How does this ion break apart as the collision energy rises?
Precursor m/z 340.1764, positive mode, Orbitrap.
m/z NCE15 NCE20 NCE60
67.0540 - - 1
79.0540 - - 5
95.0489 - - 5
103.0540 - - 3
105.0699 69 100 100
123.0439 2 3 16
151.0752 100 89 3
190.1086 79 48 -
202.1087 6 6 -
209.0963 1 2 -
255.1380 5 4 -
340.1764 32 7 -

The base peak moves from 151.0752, C9H11O2+, at the lowest energy to 105.0699, C8H9+, at the highest.
In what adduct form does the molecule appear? [M+H]+
Q: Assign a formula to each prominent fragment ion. 190.1086 C9H12N5+, 151.0752 C9H11O2+, 105.0699 C8H9+
Anyone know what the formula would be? C18H21N5O2
SMILES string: CCOc1cccc(CNc2nn[nH]n2)c1OCc1ccc(C)cc1
Name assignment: N-{3-ethoxy-2-[(4-methylbenzyl)oxy]benzyl}-2H-tetrazol-5-amine
